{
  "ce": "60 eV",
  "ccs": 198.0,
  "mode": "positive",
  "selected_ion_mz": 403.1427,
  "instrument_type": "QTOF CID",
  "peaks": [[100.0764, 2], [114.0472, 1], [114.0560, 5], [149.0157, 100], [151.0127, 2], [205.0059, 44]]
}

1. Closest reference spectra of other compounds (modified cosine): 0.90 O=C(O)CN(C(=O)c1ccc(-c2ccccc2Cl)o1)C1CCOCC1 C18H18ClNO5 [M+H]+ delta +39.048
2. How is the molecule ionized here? [M+H]+
3. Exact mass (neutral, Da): 402.1346
4. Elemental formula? C21H23ClN2O4
5. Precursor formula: C21H24ClN2O4+
6. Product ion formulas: 205.0059 C11H6ClO2+; 149.0157 C9H6Cl+; 114.0560 C5H8NO2+
7. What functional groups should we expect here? amide, benzene ring, piperidine, morpholine, furan, aryl chloride
8. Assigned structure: O=C(c1ccc(-c2ccccc2Cl)o1)N1CCCC(C(=O)N2CCOCC2)C1
